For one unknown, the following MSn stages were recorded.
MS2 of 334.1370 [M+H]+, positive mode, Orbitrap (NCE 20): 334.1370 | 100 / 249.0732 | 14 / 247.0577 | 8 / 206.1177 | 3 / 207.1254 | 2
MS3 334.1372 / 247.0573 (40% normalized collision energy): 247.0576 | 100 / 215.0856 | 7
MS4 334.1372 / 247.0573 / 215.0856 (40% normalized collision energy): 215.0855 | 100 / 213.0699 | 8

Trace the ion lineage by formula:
C20H20N3S+, minus C3H9N3 gives C17H11S+, minus S gives C17H11+
formula	C20H19N3S
smiles	c1ccc(Sc2cccc3ccccc23)c(CNC2=NCCN2)c1
